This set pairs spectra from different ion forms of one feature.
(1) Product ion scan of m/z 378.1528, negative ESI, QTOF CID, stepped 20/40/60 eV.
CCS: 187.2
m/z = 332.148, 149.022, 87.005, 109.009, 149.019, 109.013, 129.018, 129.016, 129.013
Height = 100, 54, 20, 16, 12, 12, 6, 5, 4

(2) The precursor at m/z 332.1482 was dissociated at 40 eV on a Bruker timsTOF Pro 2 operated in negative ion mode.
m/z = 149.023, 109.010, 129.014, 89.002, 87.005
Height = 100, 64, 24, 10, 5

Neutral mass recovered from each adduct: 333.1546 from 378.1528 as [M+HCOO]-, 333.1555 from 332.1482 as [M-H]-.
1. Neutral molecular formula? C16H22F3NO3
2. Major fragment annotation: from the [M+HCOO]- precursor, 332.148 C16H21F3NO3-, 149.022 C6H4F3O-, 129.016 C6H3F2O-, 109.009 C6H2FO-
3. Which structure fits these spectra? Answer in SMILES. CCC1(CC)C(NC(=O)c2cc(C)oc2C(F)(F)F)CC1OC
